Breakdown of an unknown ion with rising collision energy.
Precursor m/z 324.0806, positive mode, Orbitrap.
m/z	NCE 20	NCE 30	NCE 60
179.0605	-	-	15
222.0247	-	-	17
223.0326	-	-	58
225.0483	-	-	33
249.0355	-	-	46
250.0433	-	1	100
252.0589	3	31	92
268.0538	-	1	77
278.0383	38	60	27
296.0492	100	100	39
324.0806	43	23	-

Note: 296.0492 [C15H10N3O2S+] is the top peak at low CE, replaced by 250.0433 [C14H8N3S+] once the energy is high.
How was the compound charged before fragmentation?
[M+H]+
Annotate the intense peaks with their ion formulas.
296.0492 C15H10N3O2S+, 278.0383 C15H8N3OS+, 268.0538 C14H10N3OS+, 252.0589 C14H10N3S+, 250.0433 C14H8N3S+, 225.0483 C13H9N2S+, 223.0326 C13H7N2S+, 222.0247 C13H6N2S+
Top-ranked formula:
C17H13N3O2S
Annotation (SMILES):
CCOC(=O)c1sc2nccc3c2c1N=CN3c1ccccc1
